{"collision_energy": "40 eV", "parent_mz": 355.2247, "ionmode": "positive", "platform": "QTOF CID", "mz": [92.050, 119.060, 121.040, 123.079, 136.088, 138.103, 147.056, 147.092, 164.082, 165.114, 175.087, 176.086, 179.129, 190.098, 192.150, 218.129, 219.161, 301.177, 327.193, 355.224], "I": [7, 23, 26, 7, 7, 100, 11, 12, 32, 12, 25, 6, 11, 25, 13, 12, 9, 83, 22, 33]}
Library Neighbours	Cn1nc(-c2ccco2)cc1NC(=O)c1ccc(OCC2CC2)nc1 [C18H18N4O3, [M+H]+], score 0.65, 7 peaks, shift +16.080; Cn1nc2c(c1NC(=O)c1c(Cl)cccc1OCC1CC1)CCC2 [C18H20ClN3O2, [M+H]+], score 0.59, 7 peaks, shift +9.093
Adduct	[M+H]+
Neutral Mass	354.2168
Candidate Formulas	C16H35FN2OS2 (-0.2 ppm), C19H26N6O (+1.7 ppm), C11H30N8O3S (+3.6 ppm), C21H35ClS (+7.4 ppm), C16H30N6OS (-7.8 ppm); 35 CHNOPSFCl formulas within 10 ppm
Formula	C19H26N6O
Fragments	301.177 C15H21N6O+; 190.098 C10H12N3O+; 164.082 C8H10N3O+; 138.103 C7H12N3+; 121.040 C6H5N2O+
Rdbe	10
Smiles	C(C)(C)c1nnc2n1CCN(C(=O)c1ccnc(NC3CCC3)c1)C2C
Name	N-cyclobutyl-4-[8-methyl-3-(propan-2-yl)-5H,6H,7H,8H-[1,2,4]triazolo[4,3-a]pyrazine-7-carbonyl]pyridin-2-amine
